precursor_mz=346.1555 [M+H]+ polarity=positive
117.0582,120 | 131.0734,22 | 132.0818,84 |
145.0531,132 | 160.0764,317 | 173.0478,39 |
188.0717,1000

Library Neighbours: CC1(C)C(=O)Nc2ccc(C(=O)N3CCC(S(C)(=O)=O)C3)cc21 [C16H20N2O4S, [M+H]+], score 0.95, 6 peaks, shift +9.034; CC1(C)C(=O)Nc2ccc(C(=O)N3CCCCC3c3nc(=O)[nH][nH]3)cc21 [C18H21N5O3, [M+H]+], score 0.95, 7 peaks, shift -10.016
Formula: C21H19N3O2
Precursor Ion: C21H20N3O2+
Smiles: c1cc2c(cc1C(=O)NC1(c3cccc(C#N)c3)CC1)NC(=O)C2(C)C
Instrument: Bruker timsTOF Pro 2
Collision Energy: stepped 20/40/60 eV
Ccs: 195.8
